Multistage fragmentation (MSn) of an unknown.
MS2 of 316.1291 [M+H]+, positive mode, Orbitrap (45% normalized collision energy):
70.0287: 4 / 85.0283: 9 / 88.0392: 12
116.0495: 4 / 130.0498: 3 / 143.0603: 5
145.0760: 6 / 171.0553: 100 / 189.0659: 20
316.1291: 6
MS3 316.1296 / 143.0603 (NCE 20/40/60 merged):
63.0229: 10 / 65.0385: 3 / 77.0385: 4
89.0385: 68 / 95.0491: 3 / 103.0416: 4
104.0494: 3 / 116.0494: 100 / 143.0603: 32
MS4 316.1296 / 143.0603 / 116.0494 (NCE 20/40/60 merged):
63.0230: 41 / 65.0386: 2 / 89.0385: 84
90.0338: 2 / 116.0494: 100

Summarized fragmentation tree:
C16H18N3O4+, minus C7H11NO4 gives C9H7N2+, minus CHN gives C8H6N+
1. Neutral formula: C16H17N3O4
2. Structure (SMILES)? c1cccc(-n2cncc2C(=O)N2CCOC(CC(=O)O)C2)c1
3. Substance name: 2-[4-(1-phenyl-1H-imidazole-5-carbonyl)morpholin-2-yl]acetic acid
